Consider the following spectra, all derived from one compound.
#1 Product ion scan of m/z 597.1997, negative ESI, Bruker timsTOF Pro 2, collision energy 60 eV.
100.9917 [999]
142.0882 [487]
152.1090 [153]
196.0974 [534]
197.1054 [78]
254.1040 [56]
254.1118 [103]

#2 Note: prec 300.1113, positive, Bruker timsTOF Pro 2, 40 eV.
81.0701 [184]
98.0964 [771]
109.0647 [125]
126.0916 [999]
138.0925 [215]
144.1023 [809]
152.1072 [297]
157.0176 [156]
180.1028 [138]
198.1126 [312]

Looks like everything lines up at 299.1035 from 597.1997 as [2M-H]-, 299.1040 from 300.1113 as [M+H]+ neutral.
1. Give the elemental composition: C13H18ClN3O3
2. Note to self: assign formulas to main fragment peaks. from the [2M-H]- precursor, 152.1090 C9H14NO-; 142.0882 C7H12NO2-; 100.9917 C3H2ClN2-
3. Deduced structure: C(=O)(CCn1cc(Cl)cn1)N1CC(C(=O)O)CCC1C
